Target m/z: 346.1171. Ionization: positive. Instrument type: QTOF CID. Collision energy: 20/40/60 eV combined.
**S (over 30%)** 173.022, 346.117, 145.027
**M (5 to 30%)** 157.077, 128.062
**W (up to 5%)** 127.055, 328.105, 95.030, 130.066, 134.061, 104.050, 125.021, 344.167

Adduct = [M+H]+
Candidate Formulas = C13H20N3O6P (+2.5 ppm), C17H19ClF3NO (-2.6 ppm), C18H14F3N3O (+2.7 ppm), C8H12F5N9O (+3.8 ppm); 74 CHNOPSFCl formulas within 10 ppm
Formula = C18H14F3N3O
Rdbe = 12
Groups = amide, benzene ring, pyrazole, trifluoromethyl
Smiles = n1[nH]c(-c2ccccc2)c(NC(=O)c2cccc(C(F)(F)F)c2)c1C
